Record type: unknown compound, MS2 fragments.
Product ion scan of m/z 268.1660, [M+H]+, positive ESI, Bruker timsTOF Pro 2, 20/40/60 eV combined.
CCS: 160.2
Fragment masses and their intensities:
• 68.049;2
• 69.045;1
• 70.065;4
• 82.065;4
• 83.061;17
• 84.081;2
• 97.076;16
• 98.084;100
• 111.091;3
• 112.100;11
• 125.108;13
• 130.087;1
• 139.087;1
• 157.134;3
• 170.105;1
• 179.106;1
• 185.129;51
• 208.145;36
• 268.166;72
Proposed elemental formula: C13H21N3O3. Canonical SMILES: COC(=O)C(C)N1CCN(Cc2cc(C)on2)CC1.
